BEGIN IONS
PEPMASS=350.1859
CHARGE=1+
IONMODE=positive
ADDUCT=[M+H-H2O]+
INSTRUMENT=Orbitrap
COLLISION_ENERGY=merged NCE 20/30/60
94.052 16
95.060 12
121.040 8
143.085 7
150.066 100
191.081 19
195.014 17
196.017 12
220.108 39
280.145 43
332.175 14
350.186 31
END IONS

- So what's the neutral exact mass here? 367.1896
- Ion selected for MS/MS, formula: C21H24N3O2+
- What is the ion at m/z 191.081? C10H11N2O2+
- What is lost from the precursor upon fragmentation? H2O (water) to 332.175
- Based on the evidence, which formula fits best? C21H25N3O3
- Identify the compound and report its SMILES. CC(C)C(=O)Nc1cc(C(=O)N2CCC(O)(c3ccccc3)CC2)ccn1
